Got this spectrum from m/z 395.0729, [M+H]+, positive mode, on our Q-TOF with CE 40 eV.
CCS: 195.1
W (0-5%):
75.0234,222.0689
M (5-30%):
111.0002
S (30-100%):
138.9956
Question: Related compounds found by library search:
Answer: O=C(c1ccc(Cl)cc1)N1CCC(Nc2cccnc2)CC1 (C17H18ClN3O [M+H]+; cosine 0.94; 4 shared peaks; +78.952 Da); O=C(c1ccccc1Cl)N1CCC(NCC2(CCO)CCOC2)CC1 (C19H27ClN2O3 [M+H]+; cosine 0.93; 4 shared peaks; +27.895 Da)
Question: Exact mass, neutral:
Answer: 394.0651
Question: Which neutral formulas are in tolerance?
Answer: C22H12F2O5 (+0.9 ppm), C19H17Cl2FN2O2 (+1.3 ppm), C11H20F2N2O7S2 (-6.0 ppm); 220 CHNOPSFCl formulas within 10 ppm
Question: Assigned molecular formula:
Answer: C19H17Cl2FN2O2
Question: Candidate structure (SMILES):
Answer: O=C(Nc1ccc(F)c(Cl)c1)C1CCN(C(=O)c2ccc(Cl)cc2)CC1
